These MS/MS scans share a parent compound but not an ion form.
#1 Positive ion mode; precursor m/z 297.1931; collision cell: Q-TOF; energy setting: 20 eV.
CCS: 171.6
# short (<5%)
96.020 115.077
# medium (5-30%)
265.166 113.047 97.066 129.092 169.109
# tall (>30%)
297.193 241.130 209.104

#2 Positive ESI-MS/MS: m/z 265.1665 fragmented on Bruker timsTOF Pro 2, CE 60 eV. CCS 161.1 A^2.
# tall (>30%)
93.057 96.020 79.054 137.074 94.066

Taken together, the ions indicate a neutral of 296.1858 from 297.1931 as [M+H]+, 296.1854 from 265.1665 as [M+H-CH3OH]+.
Molecular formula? C14H24N4O3
Assign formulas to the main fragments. from the [M+H-CH3OH]+ precursor, 96.020 C3H2N3O+; 94.066 C6H8N+; 93.057 C6H7N+; 79.054 C6H7+
Candidate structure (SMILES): COCCC1(NC(=O)c2ncn(C(C)(C)C)n2)CCOC1
